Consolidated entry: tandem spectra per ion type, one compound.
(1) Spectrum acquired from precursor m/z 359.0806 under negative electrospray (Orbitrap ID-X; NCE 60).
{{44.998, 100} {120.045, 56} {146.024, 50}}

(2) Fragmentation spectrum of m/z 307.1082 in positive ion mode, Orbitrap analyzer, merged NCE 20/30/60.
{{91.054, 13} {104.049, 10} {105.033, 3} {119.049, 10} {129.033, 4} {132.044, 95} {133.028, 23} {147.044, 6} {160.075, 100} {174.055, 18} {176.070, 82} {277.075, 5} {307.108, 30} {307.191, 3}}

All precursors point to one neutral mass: 324.1112 from 359.0806 as [M+Cl]-; 324.1115 from 307.1082 as [M+H-H2O]+.
- Give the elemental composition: C18H16N2O4
- Assigned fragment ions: from the [M+H-H2O]+ precursor, 176.070 C10H10NO2+; 174.055 C10H8NO2+; 160.075 C10H10NO+; 133.028 C8H5O2+; 132.044 C8H6NO+
- Structure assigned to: 2,2'-ethane-1,2-diylbis(3-hydroxy-2,3-dihydro-1H-isoindol-1-one)
- Output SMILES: O=C1c2ccccc2C(O)N1CCN1C(=O)c2ccccc2C1O
